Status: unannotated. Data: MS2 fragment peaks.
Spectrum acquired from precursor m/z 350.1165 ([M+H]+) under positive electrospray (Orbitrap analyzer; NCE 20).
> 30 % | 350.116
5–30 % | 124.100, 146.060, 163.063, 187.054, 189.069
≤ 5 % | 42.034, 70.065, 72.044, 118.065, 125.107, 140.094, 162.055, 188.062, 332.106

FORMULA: C16H19N3O4S
NAME: 1-[(1-ethyl-3,5-dimethyl-1H-pyrazol-4-yl)sulfonyl]-2,3-dihydro-1H-indole-5-carboxylic acid
SMILES: CCn1nc(C)c(S(=O)(=O)N2CCc3cc(C(=O)O)ccc32)c1C
